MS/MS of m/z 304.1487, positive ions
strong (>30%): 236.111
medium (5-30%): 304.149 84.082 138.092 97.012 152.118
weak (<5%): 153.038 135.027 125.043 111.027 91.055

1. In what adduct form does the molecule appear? [M+H]+
2. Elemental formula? C16H21N3OS
3. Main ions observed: 236.111 C13H18NOS+; 153.038 C8H9OS+; 152.118 C8H14N3+; 138.092 C8H12NO+; 97.012 C5H5S+; 84.082 C5H10N+
4. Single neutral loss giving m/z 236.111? C3H4N2
5. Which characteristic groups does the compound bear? amide, pyrrolidine, thiophene, pyrazole
6. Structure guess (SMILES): O=C(CCCc1cccs1)N1CCCC1Cn1cccn1
7. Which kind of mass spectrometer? Bruker timsTOF Pro 2
8. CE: 20/40/60 eV combined
9. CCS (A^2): 165.5
